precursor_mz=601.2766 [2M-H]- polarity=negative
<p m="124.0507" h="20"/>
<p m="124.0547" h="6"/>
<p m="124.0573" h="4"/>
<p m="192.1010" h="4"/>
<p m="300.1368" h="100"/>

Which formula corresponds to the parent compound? C16H19N3O3
Which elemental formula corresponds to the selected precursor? C32H37N6O6-
Predicted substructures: carboxylic acid; amide; benzene ring; pyrazole
Give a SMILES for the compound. Cc1cccc(CC(CNC(=O)Cn2cccn2)C(=O)O)c1
Instrument: Bruker timsTOF Pro 2
Which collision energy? 40 eV
Collision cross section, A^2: 243.5
